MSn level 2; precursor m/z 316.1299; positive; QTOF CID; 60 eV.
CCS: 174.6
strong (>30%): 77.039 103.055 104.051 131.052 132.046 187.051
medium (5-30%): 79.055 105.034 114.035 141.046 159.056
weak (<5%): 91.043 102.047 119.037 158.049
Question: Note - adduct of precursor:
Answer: [M+H]+
Question: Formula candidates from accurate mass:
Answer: C13H18FN3O5 (-1.3 ppm), C16H17N3O4 (+2.3 ppm), C16H18ClN5 (-7.8 ppm); 44 CHNOPSFCl formulas within 10 ppm
Question: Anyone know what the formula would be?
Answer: C16H17N3O4
Question: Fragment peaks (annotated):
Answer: 187.051 C10H7N2O2+, 159.056 C9H7N2O+, 141.046 C9H5N2+, 119.037 C7H5NO+, 104.051 C7H6N+, 79.055 C6H7+, 77.039 C6H5+
Question: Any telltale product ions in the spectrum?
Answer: 77.039 = phenyl
Question: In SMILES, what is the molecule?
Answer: n1[nH]c(-c2ccccc2O)cc1C(=O)NC1CCC(C(=O)O)C1
